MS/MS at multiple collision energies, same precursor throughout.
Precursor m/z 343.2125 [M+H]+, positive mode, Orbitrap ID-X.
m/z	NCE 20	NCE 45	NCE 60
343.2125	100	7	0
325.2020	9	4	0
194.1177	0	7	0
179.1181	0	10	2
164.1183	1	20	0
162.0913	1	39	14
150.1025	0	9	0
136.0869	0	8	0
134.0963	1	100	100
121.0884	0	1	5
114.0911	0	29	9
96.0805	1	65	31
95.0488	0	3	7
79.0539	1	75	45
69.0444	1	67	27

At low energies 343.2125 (C19H27N4O2+) dominates the spectrum; 134.0963 (C9H12N+) does so at high energies.
Q: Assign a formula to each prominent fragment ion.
179.1181 C10H15N2O+, 164.1183 C9H14N3+, 162.0913 C10H12NO+, 134.0963 C9H12N+, 114.0911 C6H12NO+, 96.0805 C6H10N+, 79.0539 C6H7+, 69.0444 C3H5N2+
What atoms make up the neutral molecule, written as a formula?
C19H26N4O2
Structure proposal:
Cc1cc(CCC(=O)NC2CC(Cn3cccn3)CC2O)cc(C)n1
Name:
rac-3-(2,6-dimethylpyridin-4-yl)-N-[(1R,2R)-2-hydroxy-4-[(1H-pyrazol-1-yl)methyl]cyclopentyl]propanamide
